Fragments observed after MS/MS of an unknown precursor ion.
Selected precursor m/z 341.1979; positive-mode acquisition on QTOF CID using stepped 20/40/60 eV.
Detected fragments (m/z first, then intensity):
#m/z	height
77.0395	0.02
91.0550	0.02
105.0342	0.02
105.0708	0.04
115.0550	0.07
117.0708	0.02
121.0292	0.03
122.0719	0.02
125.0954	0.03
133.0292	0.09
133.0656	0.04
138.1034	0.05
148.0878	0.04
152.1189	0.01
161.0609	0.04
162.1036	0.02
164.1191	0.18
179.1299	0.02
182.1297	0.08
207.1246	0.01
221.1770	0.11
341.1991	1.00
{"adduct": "[M+H]+", "neutral_mass": "340.1899", "precursor_ion": "C19H25N4O2+", "fragments": "164.1191 C9H14N3+; 133.0292 C8H5O2+; 115.0550 C9H7+", "diagnostic_ions": "105.0342 = benzoyl; 77.0395 = phenyl", "formula": "C19H24N4O2", "rdbe": "10", "groups": "amide; benzene ring", "smiles": "CC(C)c1nnc2n1CC(NC(=O)c1ccccc1OC1CC1)CC2", "name": "2-cyclopropoxy-N-[3-(propan-2-yl)-5H,6H,7H,8H-[1,2,4]triazolo[4,3-a]pyridin-6-yl]benzamide"}
